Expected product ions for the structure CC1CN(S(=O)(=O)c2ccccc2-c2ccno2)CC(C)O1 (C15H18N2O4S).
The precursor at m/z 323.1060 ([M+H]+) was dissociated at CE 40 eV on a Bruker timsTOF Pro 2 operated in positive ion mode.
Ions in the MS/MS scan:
70.0657:100 71.0736:63 89.0392:54 96.0810:17 98.0969:20 100.0760:32 109.0109:19 114.0920:28 115.0998:56 116.0499:60 129.0705:16 153.0006:56
CCS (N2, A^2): 165.1
